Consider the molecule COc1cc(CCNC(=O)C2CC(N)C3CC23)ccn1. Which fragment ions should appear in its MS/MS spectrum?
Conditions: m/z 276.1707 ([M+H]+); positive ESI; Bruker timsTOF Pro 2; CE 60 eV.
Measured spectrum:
Large (>30%): 77.0399, 93.0583, 104.0505, 120.0453, 136.0769
Medium (5-30%): 78.0349, 79.0554, 80.0504, 81.0710, 91.0552, 92.0507, 106.0659, 108.0816, 121.0527, 123.0687, 124.0760
Small (<5%): 91.0424, 102.0346, 117.0583, 122.0607
